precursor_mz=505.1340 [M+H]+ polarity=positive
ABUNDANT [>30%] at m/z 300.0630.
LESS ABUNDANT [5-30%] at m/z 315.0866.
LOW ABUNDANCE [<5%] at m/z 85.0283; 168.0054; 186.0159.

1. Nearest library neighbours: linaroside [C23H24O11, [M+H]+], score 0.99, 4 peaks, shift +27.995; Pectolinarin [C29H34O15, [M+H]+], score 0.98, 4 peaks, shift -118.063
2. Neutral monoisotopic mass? 504.1268
3. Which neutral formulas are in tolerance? C24H24O12 (-0.1 ppm), C27H27Cl2FO4 (-0.6 ppm), C13H23ClF6N8O2S (+2.0 ppm), C18H26F2O14 (-4.6 ppm); 263 CHNOPSFCl formulas within 5 ppm
4. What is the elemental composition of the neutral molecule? C24H24O12
5. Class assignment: Flavonoids
6. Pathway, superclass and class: Shikimates and Phenylpropanoids > Flavonoids
7. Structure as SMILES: COC(=O)C1OC(Oc2cc3oc(-c4ccc(OC)cc4)cc(=O)c3c(O)c2OC)C(O)C(O)C1O
8. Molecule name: Comanthosid A
9. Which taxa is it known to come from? Comanthosphace japonica
10. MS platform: Orbitrap ID-X
11. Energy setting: NCE 60
